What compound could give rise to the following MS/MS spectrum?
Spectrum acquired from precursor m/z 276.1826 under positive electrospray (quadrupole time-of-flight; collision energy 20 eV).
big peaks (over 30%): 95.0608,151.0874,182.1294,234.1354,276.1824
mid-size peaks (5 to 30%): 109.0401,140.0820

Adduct [M+H]+ -> M = 276.1826 - 1.0073 = 275.1753 Da
8 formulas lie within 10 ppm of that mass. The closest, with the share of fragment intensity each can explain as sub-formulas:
C11H22FN5O2 -1.6 ppm, 38%
C14H21N5O +2.6 ppm, 100%
C12H26N3O2P -3.4 ppm, 38%
C14H21N5O was retained as the molecular formula: +2.6 ppm, RDBE 7, best fragment agreement.
Top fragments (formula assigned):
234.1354 C11H16N5O+, loss of propene (C3H6)
182.1294 C9H16N3O+, loss of C5H6N2
151.0874 C8H11N2O+, loss of C6H11N3
109.0401 C5H5N2O+, loss of C9H17N3
95.0608 C5H7N2+, loss of C9H15N3O
Substructure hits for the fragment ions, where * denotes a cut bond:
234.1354 *n1ncc(C(=O)N(C)Cc2c[nH]nc2C)c1C
182.1294 *N(C)C(=O)c1cnn(C(C)C)c1C
151.0874 *C(=O)c1cnn(C(C)C)c1C
109.0401 *C(=O)c1cnn(*)c1C
Match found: C14H21N5O / Cc1n[nH]cc1CN(C)C(=O)c1cnn(C(C)C)c1C
